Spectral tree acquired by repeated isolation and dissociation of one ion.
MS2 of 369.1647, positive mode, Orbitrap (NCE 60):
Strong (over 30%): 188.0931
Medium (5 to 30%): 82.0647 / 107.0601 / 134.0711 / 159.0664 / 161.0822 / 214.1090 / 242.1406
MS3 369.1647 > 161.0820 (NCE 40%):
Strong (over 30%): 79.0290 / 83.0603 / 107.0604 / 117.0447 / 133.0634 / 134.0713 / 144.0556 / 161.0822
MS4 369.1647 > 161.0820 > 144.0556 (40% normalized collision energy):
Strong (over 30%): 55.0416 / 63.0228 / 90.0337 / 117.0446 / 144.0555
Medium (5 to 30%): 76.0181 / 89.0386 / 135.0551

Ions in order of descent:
C16H20F3N6O+ -(C8H11F3N2O)-> C8H9N4+ -(H3N)-> C8H6N3+
How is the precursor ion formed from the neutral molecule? [M+H]+
Which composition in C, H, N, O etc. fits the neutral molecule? C16H19F3N6O
Translate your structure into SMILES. Cn1nccc1-c1ccc(N2CCC(C(=O)NCC(F)(F)F)CC2)nn1
